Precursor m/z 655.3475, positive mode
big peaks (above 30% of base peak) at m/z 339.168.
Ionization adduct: [2M+Na]+
Determine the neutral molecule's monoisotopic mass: 316.1787
Predicted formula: C18H24N2O3
Determine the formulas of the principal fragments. 339.168 C18H24N2NaO3+
Which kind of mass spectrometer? Bruker timsTOF Pro 2
Collision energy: 20 eV
CCS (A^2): 253.7
